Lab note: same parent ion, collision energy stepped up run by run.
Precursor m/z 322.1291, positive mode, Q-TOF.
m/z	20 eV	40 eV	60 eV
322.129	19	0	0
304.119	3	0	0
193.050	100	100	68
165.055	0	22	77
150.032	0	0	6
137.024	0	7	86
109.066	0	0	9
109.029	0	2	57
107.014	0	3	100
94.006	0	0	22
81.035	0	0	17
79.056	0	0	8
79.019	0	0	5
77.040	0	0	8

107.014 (C6H3O2+) becomes the base peak at high energy, while 193.050 (C10H9O4+) holds that role at low energy.
Give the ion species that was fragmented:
[M+H]+
Which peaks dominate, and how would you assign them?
193.050 C10H9O4+, 165.055 C9H9O3+, 137.024 C7H5O3+, 109.029 C6H5O2+, 107.014 C6H3O2+, 94.006 C5H2O2+, 81.035 C5H5O+
Elemental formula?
C16H19NO6
Proper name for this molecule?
1-(8-methoxy-2,3-dihydro-1,4-benzodioxine-6-carbonyl)piperidine-3-carboxylic acid
Best-matching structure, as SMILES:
COc1cc(C(=O)N2CCCC(C(=O)O)C2)cc2c1OCCO2
